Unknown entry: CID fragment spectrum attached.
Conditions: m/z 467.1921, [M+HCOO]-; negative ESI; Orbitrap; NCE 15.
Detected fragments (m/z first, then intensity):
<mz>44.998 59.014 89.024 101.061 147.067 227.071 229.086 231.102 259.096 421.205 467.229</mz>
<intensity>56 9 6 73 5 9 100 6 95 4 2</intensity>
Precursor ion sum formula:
C23H31O10-
Fragment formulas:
259.096 C15H15O4-; 229.086 C14H13O3-; 101.061 C5H9O2-
Note: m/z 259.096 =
C15H15O4-
Which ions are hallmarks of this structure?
59.014 = acetate or sugar cross-ring ion
Elemental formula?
C22H30O8
double_bond_equivalents:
8
Natural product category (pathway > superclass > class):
Terpenoids > Sesquiterpenoids > Germacrane sesquiterpenoids
Please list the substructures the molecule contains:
ester; lactone; alcohol
Canonical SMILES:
O=C1OC2C=C(CO)CCC=C(CO)C(OC(C)=O)C(OC(=O)C(C)CC)C2C1=C
Occurrence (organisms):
Acanthospermum hispidum
